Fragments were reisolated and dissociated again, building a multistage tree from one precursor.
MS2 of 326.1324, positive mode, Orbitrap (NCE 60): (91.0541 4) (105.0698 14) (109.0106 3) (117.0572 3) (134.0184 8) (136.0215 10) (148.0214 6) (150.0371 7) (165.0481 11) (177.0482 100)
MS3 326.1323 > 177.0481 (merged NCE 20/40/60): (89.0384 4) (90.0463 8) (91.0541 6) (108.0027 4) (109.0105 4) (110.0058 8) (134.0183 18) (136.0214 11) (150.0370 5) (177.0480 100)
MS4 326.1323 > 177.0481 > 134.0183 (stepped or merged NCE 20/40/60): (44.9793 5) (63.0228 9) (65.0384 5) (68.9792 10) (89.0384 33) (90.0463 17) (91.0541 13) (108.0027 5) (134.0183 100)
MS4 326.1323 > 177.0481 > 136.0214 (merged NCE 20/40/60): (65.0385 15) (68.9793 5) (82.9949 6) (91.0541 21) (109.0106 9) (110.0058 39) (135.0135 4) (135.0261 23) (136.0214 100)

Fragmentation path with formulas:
C18H20N3OS+ -(C9H11NO)-> C9H9N2S+ -(CH3N2)-> C8H6S+
C18H20N3OS+ -(C9H11NO)-> C9H9N2S+ -(C2H3N)-> C7H6NS+
Adduct: [M+H]+
Formula: C18H19N3OS
Smiles: Cn1nc(-c2cccs2)cc1CNC(=O)CCc1ccccc1
